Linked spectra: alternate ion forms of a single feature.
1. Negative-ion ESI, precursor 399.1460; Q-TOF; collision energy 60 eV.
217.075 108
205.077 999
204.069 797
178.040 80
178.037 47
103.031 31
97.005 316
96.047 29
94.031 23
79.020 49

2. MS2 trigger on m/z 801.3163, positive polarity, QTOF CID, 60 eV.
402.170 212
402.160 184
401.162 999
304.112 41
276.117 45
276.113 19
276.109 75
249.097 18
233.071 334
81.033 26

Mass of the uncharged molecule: 400.1533 from 399.1460 as [M-H]-, 400.1545 from 801.3163 as [2M+H]+.
Formula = C23H20N4O3
Fragments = from the [2M+H]+ precursor, 401.162 C23H21N4O3+; 233.071 C15H9N2O+
Smiles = N(Cc1ccco1)C(=O)CN(C)C(=O)c1cc(-c2cccnc2)nc2ccccc12
